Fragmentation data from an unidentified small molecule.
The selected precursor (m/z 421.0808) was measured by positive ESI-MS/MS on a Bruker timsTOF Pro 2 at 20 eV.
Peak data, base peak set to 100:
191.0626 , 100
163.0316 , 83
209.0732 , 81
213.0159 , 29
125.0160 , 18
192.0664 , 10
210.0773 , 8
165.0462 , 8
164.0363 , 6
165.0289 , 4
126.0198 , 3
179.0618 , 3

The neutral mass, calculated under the [M+H]+ assumption, is 421.0808 - 1.0073 = 420.0735 Da.
There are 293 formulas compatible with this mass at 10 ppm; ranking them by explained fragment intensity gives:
C19H13N6O4P -0.2 ppm, 100%
C20H12F4N2O4 +0.5 ppm, 100%
C20H21ClN2O2S2 +0.5 ppm, 100%
Explained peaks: C20H21ClN2O2S2 ties C19H13N6O4P. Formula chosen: C20H21ClN2O2S2 (+0.5 ppm, RDBE 11).
Can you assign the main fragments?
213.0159 C8H9N2OS2+, loss of C12H13ClO
209.0732 C12H14ClO+, loss of C8H8N2OS2
191.0626 C12H12Cl+, loss of C8H10N2O2S2
165.0462 C10H10Cl+, loss of C10H12N2O2S2
163.0316 C10H8Cl+, loss of C10H14N2O2S2
125.0160 C7H6Cl+, loss of C13H16N2O2S2; chlorobenzyl
Annotation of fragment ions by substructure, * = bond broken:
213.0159 *Sc1nc2ccsc2c(=O)n1CC
209.0732 *C(c1ccc(Cl)cc1)C1CCOCC1
125.0160 *C(*)c1ccc(Cl)cc1
Taken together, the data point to CCn1c(SC(c2ccc(Cl)cc2)C2CCOCC2)nc2ccsc2c1=O (C20H21ClN2O2S2).
